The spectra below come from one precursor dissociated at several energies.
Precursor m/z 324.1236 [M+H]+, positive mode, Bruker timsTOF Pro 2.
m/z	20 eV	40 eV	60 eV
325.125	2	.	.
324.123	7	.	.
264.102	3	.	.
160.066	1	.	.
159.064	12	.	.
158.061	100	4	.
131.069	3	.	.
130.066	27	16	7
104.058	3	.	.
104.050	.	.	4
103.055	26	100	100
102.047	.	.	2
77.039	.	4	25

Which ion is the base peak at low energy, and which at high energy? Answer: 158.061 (C10H8NO+) and 103.055 (C8H7+), respectively.
MolecularFormula: C19H17NO4. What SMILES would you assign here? COC(=O)Cc1ccc(OCc2coc(-c3ccccc3)n2)cc1.
